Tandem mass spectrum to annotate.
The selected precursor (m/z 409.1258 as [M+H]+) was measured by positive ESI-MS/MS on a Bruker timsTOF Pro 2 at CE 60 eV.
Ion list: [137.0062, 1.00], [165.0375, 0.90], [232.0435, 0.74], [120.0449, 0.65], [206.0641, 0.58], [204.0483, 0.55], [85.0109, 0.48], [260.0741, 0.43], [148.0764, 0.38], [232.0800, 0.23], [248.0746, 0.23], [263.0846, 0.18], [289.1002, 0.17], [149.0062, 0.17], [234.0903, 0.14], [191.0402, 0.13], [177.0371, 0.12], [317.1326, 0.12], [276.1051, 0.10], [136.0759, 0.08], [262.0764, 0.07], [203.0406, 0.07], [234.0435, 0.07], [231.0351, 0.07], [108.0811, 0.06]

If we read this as [M+H]+, the neutral should be 409.1258 - 1.0073 = 408.1185 Da.
The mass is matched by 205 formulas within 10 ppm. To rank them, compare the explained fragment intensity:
C18H22FN4O2PS 0.0 ppm, 100%
C17H18F2N6O2S +1.3 ppm, 100%
C19H24N2O4S2 +1.9 ppm, 97%
C15H12F4N10 +0.7 ppm, 92%
Parsimony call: C19H24N2O4S2 (+1.9 ppm, RDBE 9) beats C17H18F2N6O2S, which covers the fragments equally but needs more heteroatom kinds.
MS2 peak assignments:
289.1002 C15H17N2O2S+, loss of C4H8O2S
263.0846 C13H15N2O2S+, loss of C6H10O2S
260.0741 C14H14NO2S+, loss of C5H11NO2S
248.0746 C13H14NO2S+, loss of C6H11NO2S
232.0800 C13H14NOS+, loss of C6H11NO3S
232.0435 C12H10NO2S+, loss of C7H15NO2S
206.0641 C11H12NOS+, loss of C8H13NO3S
204.0483 C11H10NOS+, loss of C8H15NO3S
85.0109 C4H5S+, loss of C15H20N2O4S
Answer: C19H24N2O4S2, C1(N(C)C(=O)c2sc(-c3ccc(OCC)cc3)nc2CC)CCS(=O)(=O)C1
Be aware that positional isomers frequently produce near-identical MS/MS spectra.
